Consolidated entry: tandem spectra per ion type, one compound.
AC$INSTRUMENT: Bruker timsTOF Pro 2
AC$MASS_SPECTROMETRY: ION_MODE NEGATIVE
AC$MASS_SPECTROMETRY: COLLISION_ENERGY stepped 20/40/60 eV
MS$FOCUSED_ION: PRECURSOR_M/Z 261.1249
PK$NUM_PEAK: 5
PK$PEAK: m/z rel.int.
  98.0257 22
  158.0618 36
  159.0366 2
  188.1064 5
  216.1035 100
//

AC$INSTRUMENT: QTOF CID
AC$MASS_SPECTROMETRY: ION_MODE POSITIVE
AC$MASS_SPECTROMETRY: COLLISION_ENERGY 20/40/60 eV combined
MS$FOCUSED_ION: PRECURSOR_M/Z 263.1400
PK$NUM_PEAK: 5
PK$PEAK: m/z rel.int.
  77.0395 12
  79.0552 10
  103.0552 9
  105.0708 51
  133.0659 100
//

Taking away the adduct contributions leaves 262.1322 from 261.1249 as [M-H]-; 262.1327 from 263.1400 as [M+H]+.
formula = C14H18N2O3
fragments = from the [M+H]+ precursor, 133.0659 C9H9O+, 105.0708 C8H9+, 103.0552 C8H7+, 77.0395 C6H5+
smiles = Cc1cccc(C)c1C(=O)N1CCC(O)(C(N)=O)C1
